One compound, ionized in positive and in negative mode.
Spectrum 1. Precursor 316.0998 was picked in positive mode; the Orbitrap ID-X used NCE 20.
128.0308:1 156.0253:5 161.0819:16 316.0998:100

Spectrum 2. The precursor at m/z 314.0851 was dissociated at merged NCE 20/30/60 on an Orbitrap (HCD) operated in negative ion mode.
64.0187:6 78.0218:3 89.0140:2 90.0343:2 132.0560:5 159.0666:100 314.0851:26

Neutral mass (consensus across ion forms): 315.0925 from 316.0998 as [M+H]+, 315.0924 from 314.0851 as [M-H]-
Question: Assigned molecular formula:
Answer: C15H11F2N5O
Question: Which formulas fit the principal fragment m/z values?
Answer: from the [M-H]- precursor, 159.0666 C8H7N4-
Question: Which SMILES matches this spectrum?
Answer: O=C(Nc1ccc(F)c(F)c1)c1ccc2nnc(C3CC3)n2n1
